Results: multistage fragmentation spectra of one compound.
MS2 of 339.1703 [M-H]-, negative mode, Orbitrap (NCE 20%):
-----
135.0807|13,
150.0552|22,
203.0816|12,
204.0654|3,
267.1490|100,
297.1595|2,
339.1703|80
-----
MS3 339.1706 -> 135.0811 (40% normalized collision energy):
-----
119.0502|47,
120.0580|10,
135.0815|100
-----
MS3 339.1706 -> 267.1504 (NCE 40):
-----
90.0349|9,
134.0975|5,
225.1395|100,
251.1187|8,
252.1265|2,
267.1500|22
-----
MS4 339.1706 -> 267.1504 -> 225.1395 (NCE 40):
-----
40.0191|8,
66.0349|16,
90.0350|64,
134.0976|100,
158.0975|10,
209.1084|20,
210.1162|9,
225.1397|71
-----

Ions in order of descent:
C20H23N2O3- -(C11H12N2O2)-> C9H11O-
C20H23N2O3- -(C3H4O2)-> C17H19N2O- -(C2H2O)-> C15H17N2-
Candidate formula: C20H24N2O3
Translate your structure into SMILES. CC(=O)Nc1cccc(NC(=O)C(C)Oc2ccc(C(C)C)cc2)c1
